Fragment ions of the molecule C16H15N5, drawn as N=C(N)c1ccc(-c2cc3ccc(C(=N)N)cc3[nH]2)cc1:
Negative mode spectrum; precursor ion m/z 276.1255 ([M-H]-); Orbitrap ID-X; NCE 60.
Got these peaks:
217.0762=145 [C15H9N2-] 234.1035=54 [C15H12N3-] 242.0717=999 [C16H8N3-] 259.0980=511 [C16H11N4-]
